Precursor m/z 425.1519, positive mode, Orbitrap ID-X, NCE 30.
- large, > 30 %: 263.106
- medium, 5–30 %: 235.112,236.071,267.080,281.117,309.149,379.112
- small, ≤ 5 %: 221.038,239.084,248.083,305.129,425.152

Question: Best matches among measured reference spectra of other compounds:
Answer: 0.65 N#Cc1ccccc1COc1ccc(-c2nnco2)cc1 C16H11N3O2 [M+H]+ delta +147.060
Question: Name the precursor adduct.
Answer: [M+H]+
Question: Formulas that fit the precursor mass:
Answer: C16H26F6N2S2 (+1.1 ppm), C23H24N2O4S (-2.5 ppm), C15H31ClF2N2O3S2 (+3.2 ppm), C15H32Cl2FN2O4P (-3.4 ppm), C19H20N8O2S (+3.8 ppm); 109 CHNOPSFCl formulas within 5 ppm
Question: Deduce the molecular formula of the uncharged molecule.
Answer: C23H24N2O4S
Question: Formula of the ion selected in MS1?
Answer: C23H25N2O4S+
Question: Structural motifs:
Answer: ester, lactam, methoxy, thioether, benzene ring
Question: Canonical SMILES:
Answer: CCCC1=C(C(=O)OCC)C(c2c(OC)ccc3ccccc23)N2C(=O)CSC2=N1
Question: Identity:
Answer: ETHYL 5-(2-METHOXYNAPHTHALEN-1-YL)-3-OXO-7-PROPYL-2H,3H,5H-[1,3]THIAZOLO[3,2-A]PYRIMIDINE-6-CARBOXYLATE
